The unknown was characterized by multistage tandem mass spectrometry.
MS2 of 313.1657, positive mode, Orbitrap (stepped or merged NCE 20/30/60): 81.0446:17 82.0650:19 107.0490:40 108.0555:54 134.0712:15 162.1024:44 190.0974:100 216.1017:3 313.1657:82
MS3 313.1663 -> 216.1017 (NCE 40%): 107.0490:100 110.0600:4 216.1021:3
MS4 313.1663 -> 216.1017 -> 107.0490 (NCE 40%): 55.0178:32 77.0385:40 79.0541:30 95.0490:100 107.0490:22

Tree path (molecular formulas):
C17H21N4O2+ -(C4H7N3)-> C13H14NO2+ -(C6H7NO)-> C7H7O+
ADDUCT	[M+H]+
FORMULA	C17H20N4O2
SMILES	O=C(NCc1cccc(O)c1)C1CCN(c2cnccn2)CC1
